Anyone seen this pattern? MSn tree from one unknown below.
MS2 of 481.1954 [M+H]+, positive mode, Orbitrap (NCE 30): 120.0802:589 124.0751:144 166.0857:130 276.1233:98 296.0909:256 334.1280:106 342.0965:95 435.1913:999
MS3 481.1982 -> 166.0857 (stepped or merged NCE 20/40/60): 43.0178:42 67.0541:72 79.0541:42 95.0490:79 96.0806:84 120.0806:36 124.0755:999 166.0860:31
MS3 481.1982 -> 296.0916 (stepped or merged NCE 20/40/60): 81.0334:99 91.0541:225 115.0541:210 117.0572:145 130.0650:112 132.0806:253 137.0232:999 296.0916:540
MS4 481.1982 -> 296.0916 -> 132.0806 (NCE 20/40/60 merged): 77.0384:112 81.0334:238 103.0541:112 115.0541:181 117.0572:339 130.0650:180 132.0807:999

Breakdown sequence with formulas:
C26H29N2O7+ -(C17H17NO5)-> C9H12NO2+
C26H29N2O7+ -(C9H15NO3)-> C17H14NO4+ -(C8H4O4)-> C9H10N+
Formula	C26H28N2O7
Smiles	CC(=O)N1CCC2(CC1)CC(=O)c1ccc(OCC(=O)NC(Cc3ccccc3)C(=O)O)cc1O2
